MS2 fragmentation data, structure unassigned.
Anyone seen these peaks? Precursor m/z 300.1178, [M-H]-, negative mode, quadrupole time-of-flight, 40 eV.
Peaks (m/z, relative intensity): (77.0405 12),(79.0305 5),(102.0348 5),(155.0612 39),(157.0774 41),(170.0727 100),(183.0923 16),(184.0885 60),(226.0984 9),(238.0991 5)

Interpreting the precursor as [M-H]- gives M = 300.1178 + 1.0073, i.e. 301.1251 Da.
Of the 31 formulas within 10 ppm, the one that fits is C16H19N3OS (+0.6 ppm, RDBE 9).
Assigned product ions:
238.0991 C14H12N3O-, loss of C2H6S
226.0984 C13H12N3O-, loss of C3H6S
184.0885 C11H10N3-, loss of C5H8OS
170.0727 C10H8N3-, loss of C6H10OS
157.0774 C10H9N2-, loss of C6H9NOS
155.0612 C10H7N2-, loss of C6H11NOS
79.0305 C4H3N2-, loss of C12H15NOS
77.0405 C6H5-, loss of C10H13N3OS
In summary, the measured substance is C1CC(O)(CNc2ccnc(-c3ccccc3)n2)CCS1, of composition C16H19N3OS.
